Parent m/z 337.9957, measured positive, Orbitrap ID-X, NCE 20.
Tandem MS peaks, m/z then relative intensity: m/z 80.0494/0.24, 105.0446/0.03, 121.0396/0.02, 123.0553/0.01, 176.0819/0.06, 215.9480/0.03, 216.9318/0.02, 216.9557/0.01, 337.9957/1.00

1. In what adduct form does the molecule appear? [M+H]+
2. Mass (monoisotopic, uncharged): 336.9884
3. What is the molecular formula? C13H12BrN3OS
4. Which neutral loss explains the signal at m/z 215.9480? C6H6N2O
5. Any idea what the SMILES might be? O=C(NN=C(CC)c1ccc(Br)s1)c1cccnc1
